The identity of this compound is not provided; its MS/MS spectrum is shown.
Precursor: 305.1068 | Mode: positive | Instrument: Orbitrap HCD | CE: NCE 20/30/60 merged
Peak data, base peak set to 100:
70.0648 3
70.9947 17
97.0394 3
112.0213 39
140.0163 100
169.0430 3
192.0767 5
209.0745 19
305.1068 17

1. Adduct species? [M+H]+
2. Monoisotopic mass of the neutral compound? 304.0994
3. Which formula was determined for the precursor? C14H17N4O2S+
4. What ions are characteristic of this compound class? 70.0648 = pyrrolinium (proline/pyrrolidine immonium)
5. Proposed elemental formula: C14H16N4O2S
6. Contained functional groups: amide; pyrrolidine; thiazole
7. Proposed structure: Cc1nc(C)c(C(=O)N2CCC(Oc3cnccn3)C2)s1
